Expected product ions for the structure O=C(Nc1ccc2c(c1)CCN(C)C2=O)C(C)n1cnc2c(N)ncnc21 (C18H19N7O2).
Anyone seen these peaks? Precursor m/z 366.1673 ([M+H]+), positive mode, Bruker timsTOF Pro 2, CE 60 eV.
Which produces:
92.024,4.2; 93.045,4.4; 94.040,4.6; 108.056,11.7; 118.040,14.5; 118.066,5.4; 119.036,22.7; 120.056,5.7; 120.081,3.2; 130.066,5.3; 131.073,10.1; 132.081,3.1; 135.067,31.1; 136.062,51.3; 145.051,56.5; 146.096,14.9; 160.076,3.2; 162.078,100.0; 185.108,4.0; 203.118,6.2
CCS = 192.4
